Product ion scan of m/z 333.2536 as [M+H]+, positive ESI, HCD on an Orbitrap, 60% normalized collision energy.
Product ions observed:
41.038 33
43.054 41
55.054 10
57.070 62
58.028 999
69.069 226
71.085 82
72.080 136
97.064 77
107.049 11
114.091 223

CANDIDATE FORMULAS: C20H32N2O2 (-0.2 ppm), C13H32N8S (-2.2 ppm), C15H33ClN6 (+2.4 ppm), C17H33FN2O3 (-3.6 ppm), C13H29FN8O (+4.5 ppm)
FORMULA: C20H32N2O2
FRAGMENTS: 114.091 C6H12NO+; 97.064 C6H9O+; 72.080 C4H10N+; 71.085 C5H11+; 69.069 C5H9+; 58.028 C2H4NO+; 57.070 C4H9+; 43.054 C3H7+
NAME: N-tert-butyl-2-{4-[(cycloheptylamino)methyl]phenoxy}acetamide
SMILES: CC(C)(C)NC(=O)COc1ccc(CNC2CCCCCC2)cc1
